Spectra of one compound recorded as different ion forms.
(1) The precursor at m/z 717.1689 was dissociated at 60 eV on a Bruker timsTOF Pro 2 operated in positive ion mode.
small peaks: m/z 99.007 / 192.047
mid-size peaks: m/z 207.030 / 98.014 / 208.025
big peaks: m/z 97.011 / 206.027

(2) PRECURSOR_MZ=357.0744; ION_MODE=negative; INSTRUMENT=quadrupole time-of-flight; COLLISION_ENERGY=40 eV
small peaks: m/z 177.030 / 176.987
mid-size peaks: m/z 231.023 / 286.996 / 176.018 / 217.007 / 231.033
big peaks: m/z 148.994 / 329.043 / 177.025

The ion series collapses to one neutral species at 358.0808 from 717.1689 as [2M+H]+; 358.0817 from 357.0744 as [M-H]-.
FORMULA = C18H18N2O2S2
FRAGMENTS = from the [2M+H]+ precursor, 206.027 C10H8NO2S+, 97.011 C5H5S+
SMILES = c1csc(CN(CC=C)C(=O)c2ccc3c(c2)NC(=O)CCS3)c1
